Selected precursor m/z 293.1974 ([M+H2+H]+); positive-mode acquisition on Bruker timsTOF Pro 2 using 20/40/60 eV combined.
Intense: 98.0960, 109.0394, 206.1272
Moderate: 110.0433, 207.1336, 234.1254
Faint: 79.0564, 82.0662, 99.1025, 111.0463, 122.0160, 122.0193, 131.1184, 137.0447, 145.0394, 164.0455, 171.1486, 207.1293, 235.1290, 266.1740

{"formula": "C15H22N4O2", "fragments": "206.1272 C11H16N3O+, 109.0394 C5H5N2O+, 98.0960 C6H12N+", "smiles": "O=C(NC1(C(=O)NCC=C)CCCCC1)c1cc(C)n[nH]1", "name": "3-methyl-N-{1-[(prop-2-en-1-yl)carbamoyl]cyclohexyl}-1H-pyrazole-5-carboxamide"}
